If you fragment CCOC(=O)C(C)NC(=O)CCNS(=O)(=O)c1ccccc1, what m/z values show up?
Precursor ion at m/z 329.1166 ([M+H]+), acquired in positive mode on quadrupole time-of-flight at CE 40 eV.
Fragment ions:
Weak: 228.059
Strong: 77.039	141.001	170.028
